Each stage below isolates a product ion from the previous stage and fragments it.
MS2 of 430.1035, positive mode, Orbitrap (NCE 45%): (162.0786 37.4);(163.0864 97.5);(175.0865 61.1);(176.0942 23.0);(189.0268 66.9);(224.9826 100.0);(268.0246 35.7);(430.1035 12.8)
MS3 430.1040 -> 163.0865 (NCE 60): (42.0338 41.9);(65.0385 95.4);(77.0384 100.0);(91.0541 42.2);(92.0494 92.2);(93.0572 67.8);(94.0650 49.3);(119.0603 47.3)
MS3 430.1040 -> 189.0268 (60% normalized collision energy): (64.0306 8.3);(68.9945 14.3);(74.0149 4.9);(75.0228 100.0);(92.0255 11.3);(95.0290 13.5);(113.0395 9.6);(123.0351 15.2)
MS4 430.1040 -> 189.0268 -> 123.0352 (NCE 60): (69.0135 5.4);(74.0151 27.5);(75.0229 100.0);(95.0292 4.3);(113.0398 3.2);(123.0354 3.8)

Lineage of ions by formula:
C18H19F3N3O4S+ -(C9H8F3NO3S)-> C9H11N2O+
Name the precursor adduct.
[M+H]+
Write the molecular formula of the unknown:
C18H18F3N3O4S
Molecular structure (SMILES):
Cc1nn(CCNS(=O)(=O)c2ccc(OC(F)(F)F)cc2)c(C)c1-c1ccco1
